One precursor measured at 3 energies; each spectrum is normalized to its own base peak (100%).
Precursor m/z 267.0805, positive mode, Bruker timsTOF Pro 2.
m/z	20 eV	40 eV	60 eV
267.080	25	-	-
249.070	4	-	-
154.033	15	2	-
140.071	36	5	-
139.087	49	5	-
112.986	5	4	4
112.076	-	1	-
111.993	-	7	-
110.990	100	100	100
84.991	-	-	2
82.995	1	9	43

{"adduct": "[M+H]+", "fragments": "154.033 C7H8NOS+, 140.071 C7H10NO2+, 139.087 C7H11N2O+, 110.990 C5H3OS+, 82.995 C4H3S+", "formula": "C12H14N2O3S", "smiles": "C1(=O)CCCC(=O)N1CCNC(=O)c1ccsc1", "name": "N-[2-(2,6-dioxopiperidin-1-yl)ethyl]thiophene-3-carboxamide"}
